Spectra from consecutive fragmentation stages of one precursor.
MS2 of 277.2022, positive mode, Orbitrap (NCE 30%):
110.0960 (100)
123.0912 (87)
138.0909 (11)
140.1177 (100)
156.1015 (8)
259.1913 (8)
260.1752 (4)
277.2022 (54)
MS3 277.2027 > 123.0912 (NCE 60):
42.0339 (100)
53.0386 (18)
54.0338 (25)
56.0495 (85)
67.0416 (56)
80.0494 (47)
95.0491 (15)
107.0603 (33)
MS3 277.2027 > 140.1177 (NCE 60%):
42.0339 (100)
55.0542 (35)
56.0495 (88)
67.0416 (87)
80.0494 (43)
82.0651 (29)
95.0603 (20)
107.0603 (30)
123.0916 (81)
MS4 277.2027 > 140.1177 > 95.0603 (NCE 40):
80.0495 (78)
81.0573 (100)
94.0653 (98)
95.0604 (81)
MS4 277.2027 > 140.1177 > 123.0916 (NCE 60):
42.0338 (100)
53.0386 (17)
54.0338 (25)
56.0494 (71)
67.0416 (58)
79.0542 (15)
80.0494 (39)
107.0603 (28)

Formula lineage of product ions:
C15H25N4O+ -(C8H14N2O)-> C7H11N2+
C15H25N4O+ -(C8H11NO)-> C7H14N3+ -(C2H7N)-> C5H7N2+
C15H25N4O+ -(C8H11NO)-> C7H14N3+ -(H3N)-> C7H11N2+
- Which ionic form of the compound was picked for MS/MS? [M+H]+
- What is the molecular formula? C15H24N4O
- Can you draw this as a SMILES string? C1CNC2CCCC12C(=O)NCCc1cc(C)n(C)n1
